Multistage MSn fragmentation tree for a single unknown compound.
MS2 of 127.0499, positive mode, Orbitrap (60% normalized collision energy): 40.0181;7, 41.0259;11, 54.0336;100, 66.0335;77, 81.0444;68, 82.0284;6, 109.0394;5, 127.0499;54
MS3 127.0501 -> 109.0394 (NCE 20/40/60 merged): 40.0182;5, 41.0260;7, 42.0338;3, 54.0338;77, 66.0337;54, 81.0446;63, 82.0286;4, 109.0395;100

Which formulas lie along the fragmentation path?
C5H7N2O2+ -(H2O)-> C5H5N2O+
1. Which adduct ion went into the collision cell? [M+H]+
2. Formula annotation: C5H6N2O2
3. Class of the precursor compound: Organoheterocyclic compounds / Azoles
4. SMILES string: c1(C)ncc(C(=O)O)[nH]1
5. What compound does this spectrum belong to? 2-Methyl-1H-imidazole-4-carboxylic acid
